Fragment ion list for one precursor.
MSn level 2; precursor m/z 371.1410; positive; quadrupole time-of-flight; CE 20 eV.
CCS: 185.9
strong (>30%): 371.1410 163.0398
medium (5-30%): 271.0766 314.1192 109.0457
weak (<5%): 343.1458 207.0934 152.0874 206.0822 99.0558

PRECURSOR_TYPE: [M+H]+
Neutral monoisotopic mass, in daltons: 370.1329
Precursor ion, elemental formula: C20H20FN2O4+
Which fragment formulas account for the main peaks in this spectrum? 343.1458 C19H20FN2O3+, 314.1192 C18H17FNO3+, 109.0457 C7H6F+
Any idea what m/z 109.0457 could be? C7H6F+
What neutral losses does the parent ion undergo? CO (carbon monoxide) to 343.1458
Notable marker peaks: 109.0457 = fluorobenzyl
What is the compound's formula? C20H19FN2O4
RDBE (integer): 12
Detected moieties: amide; lactam; benzene ring; piperazine; aryl fluoride
What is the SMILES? O=C1CN(C(=O)c2cccc3c2OCCO3)CCN1Cc1cccc(F)c1
